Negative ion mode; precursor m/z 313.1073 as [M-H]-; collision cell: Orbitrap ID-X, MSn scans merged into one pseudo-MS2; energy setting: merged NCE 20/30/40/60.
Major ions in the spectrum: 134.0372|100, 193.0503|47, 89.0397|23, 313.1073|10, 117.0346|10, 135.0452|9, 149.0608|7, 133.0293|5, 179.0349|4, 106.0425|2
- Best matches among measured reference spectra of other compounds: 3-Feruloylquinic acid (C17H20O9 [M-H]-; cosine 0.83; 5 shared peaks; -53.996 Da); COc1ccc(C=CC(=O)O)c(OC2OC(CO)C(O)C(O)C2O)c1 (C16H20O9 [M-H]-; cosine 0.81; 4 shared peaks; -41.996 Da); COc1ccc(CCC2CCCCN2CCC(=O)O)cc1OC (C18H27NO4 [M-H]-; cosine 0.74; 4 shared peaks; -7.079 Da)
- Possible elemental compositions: C12H11FN10 (-2.0 ppm), C11H15FN6O4 (+2.2 ppm), C18H18O5 (-2.7 ppm), C14H14F4N4 (-2.8 ppm), C11H18N6O3S (-4.9 ppm); 23 CHNOPSFCl formulas within 5 ppm
- Provide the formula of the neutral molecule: C18H18O5
- Which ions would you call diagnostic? 179.0349 = caffeate
- How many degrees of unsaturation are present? 10
- What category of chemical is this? Phenylpropanoids and polyketides / Cinnamic acids and derivatives
- What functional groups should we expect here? ester, phenol, methoxy, benzene ring
- Which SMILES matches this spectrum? COc1cc(C=CC(=O)OCCc2ccc(O)cc2)ccc1O
- Give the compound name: p-Hydroxyphenethyl trans-ferulate
- Common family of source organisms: Apiaceae
